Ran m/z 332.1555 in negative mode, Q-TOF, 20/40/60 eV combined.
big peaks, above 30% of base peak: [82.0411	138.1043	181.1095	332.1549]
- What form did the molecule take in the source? [M-H]-
- Molecule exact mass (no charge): 333.1623
- Predicted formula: C16H23N5OS
- Fragment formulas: 181.1095 C8H13N4O-, 138.1043 C7H12N3-, 82.0411 C3H4N3-
- Record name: 3-(1-tert-butyl-1H-pyrazol-5-yl)-1-(2-{4H,5H,6H-cyclopenta[d][1,3]thiazol-2-yl}ethyl)urea
- In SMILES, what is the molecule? C(Cc1nc2c(s1)CCC2)NC(=O)Nc1ccnn1C(C)(C)C
